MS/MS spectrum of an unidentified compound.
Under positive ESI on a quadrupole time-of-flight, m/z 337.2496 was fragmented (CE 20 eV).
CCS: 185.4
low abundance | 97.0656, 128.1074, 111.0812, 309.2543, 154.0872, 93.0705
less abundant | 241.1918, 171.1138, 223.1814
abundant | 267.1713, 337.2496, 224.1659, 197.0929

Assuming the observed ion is [M+H]+, M is 337.2496 - 1.0073 = 336.2423 Da.
Formula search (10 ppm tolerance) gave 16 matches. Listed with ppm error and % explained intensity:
C12H32N8OS +1.0 ppm, 95%
C19H32N2O3 +3.1 ppm, 100%
C14H33ClN6O +5.6 ppm, 77%
C12H29FN8O2 +7.7 ppm, 99%
Coverage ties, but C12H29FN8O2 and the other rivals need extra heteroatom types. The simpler C19H32N2O3 is right (+3.1 ppm; RDBE 5).
Peak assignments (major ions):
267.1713 C14H23N2O3+, loss of C5H10
241.1918 C13H25N2O2+, loss of C6H8O
224.1659 C13H22NO2+, loss of C6H11NO
197.0929 C9H13N2O3+, loss of C10H20
171.1138 C8H15N2O2+, loss of C11H18O
Which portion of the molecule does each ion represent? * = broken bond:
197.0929 *C(=O)NCC1(CNC(*)=O)CCOCC1
The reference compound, CC(C(=O)NCC1(CNC(=O)C(C)C2CC2)CCOCC1)C1CC1, has the formula C19H32N2O3.
